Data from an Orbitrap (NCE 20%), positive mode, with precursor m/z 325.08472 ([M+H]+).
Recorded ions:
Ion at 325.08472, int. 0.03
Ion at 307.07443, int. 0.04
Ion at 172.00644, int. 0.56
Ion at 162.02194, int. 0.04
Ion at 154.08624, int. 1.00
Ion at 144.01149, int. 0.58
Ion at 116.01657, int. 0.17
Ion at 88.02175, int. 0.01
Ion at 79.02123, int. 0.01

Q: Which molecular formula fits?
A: C14H16N2O5S
Q: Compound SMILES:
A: COc1ccc(NC(=O)CN2C(=O)CSCC2=O)c(OC)c1
